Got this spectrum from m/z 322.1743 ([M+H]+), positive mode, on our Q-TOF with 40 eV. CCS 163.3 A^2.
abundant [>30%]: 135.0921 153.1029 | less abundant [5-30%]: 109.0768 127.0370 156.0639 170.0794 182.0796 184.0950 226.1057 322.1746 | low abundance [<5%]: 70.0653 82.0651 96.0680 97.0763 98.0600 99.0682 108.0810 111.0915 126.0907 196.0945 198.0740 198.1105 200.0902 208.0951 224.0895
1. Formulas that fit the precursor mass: C17H24FN3S (-1.5 ppm), C14H22F3N3O2 (+1.9 ppm), C16H23N3O4 (-5.7 ppm), C16H29ClFNS (-7.2 ppm), C13H28N3O2PS (+9.5 ppm); 27 CHNOPSFCl formulas within 10 ppm
2. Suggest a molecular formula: C14H22F3N3O2
3. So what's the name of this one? 2-[(3,5-dimethyl-1H-pyrazol-1-yl)methyl]-4-[2-(2,2,2-trifluoroethoxy)ethyl]morpholine
4. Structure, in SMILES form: Cc1cc(C)n(CC2CN(CCOCC(F)(F)F)CCO2)n1
